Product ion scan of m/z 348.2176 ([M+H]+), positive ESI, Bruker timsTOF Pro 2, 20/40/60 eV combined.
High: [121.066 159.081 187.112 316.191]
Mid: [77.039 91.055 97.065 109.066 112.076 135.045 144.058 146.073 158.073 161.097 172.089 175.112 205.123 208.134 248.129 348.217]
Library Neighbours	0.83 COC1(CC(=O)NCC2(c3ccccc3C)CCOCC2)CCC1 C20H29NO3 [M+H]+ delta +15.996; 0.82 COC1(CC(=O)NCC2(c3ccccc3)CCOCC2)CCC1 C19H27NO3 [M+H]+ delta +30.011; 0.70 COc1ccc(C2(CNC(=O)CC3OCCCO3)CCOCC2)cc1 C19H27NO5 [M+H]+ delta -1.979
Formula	C20H29NO4
Precursor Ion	C20H30NO4+
Fragments	316.191 C19H26NO3+, 248.129 C14H18NO3+, 187.112 C13H15O+, 159.081 C11H11O+, 121.066 C8H9O+
Neutral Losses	CH4O (methanol) to 316.191
Smiles	COc1ccc(C2(CNC(=O)CC3(OC)CCC3)CCOCC2)cc1
